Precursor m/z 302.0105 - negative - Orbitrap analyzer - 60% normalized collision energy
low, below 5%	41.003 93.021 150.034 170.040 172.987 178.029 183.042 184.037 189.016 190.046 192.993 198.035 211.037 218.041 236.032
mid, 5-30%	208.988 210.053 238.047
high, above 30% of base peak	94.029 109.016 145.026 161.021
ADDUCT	[M-H]-
NEUTRAL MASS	303.0177
CANDIDATE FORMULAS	C12H8F3NO3S (+0.3 ppm), C10H11ClN3O4P (+0.7 ppm), C9H7ClFN5O4 (+2.4 ppm), C11H7F2NO7 (-4.2 ppm); 30 CHNOPSFCl formulas within 5 ppm
FORMULA	C12H8F3NO3S
NAME	6-{[3-(trifluoromethyl)phenyl]sulfonyl}-3-pyridinol
SMILES	O=S(=O)(c1cccc(C(F)(F)F)c1)c1ccc(O)cn1
